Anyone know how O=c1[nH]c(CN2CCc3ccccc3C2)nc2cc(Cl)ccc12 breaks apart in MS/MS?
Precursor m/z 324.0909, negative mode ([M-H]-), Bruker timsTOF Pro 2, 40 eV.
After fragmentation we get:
157.040;90
192.009;270
193.017;1000
220.029;50
324.091;28
Ion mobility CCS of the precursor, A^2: 180.0
